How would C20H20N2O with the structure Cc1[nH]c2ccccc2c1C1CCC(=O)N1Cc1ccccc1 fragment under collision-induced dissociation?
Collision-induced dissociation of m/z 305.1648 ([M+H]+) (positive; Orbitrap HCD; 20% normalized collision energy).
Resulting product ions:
305.1649; I=100 C20H21N2O+,
170.0965; I=85 C12H12N+,
198.0914; I=55 C13H12NO+,
200.1070; I=37 C13H14NO+,
91.0541; I=26 C7H7+,
260.1434; I=22 C19H18N+,
108.0807; I=12 C7H10N+,
222.1279; I=10,
288.1387; I=8 C20H18NO+,
174.0913; I=7 C11H12NO+,
84.0443; I=6 C4H6NO+,
120.0807; I=4 C8H10N+
